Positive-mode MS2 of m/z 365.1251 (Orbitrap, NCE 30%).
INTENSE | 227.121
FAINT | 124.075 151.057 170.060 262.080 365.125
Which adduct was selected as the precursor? [M+H]+
Formula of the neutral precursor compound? C14H19F3N4O2S
Major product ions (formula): 227.121 C11H19N2OS+
Which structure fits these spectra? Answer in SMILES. O=C(C1CCCN(Cc2nnc(C(F)(F)F)o2)C1)N1CCSCC1
